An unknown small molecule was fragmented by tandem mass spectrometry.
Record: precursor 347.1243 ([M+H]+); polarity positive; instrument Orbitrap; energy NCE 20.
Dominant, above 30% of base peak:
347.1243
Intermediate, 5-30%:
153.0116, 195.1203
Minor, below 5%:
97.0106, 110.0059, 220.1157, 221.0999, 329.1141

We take [M+H]+, so the intact neutral weighs 347.1243 - 1.0073 = 346.1170 Da.
My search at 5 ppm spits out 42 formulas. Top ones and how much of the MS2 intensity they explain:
C18H22N2OS2 -1.0 ppm, 100%
C15H20F2N2O3S +2.2 ppm, 96%
C15H23FN2O2S2 -4.3 ppm, 96%
In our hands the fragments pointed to C18H22N2OS2: -1.0 ppm, RDBE 9.
Diagnostic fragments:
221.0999 C13H17OS+, loss of C5H6N2S
195.1203 C12H19S+, loss of C6H4N2OS
153.0116 C6H5N2OS+, loss of C12H18S
110.0059 C5H4NS+, loss of C13H19NOS
Compound: CC(C)(C)C1CCc2c(C(=O)NN=Cc3cccs3)csc2C1; Formula: C18H22N2OS2
